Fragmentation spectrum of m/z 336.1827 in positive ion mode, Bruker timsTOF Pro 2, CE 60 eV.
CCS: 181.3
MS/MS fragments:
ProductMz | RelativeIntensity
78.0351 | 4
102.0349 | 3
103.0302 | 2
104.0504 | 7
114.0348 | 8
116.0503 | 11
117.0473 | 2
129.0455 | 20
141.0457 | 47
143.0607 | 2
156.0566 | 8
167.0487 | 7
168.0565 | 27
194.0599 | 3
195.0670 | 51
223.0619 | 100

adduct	[M+H]+
neutral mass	335.1746
fragments	223.0619 C12H7N4O+, 195.0670 C11H7N4+, 104.0504 C7H6N+, 78.0351 C5H4N+
formula	C19H21N5O
rdbe	12
groups	amide, pyridine, pyrazole, pyrimidine
smiles	C1CCC(C)CCN1C(=O)c1cnn2c(-c3cccnc3)ccnc12
